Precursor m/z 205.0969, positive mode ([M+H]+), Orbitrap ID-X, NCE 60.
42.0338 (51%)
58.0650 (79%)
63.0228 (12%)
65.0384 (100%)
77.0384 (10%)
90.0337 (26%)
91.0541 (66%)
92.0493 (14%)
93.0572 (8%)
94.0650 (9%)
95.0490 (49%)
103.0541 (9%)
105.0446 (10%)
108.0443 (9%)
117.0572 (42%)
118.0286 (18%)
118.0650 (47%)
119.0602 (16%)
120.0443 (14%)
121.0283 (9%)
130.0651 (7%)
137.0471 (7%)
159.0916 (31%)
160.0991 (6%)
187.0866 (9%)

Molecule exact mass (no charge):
204.0899
Formula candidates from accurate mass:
C11H12N2O2 (-1.2 ppm), C6H13ClN6 (+2.9 ppm)
Anyone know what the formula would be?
C11H12N2O2
Identify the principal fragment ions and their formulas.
118.0650 C8H8N+; 117.0572 C8H7N+; 95.0490 C6H7O+; 58.0650 C3H8N+; 42.0338 C2H4N+
Name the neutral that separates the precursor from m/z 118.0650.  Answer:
C3H5NO2
Which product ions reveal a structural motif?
77.0384 = phenyl
Which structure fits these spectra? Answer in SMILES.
CC1=NN(c2ccc(C(=O)O)cc2)CC1
Which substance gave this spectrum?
4-(3-methyl-4,5-dihydro-1H-pyrazol-1-yl)benzoic acid
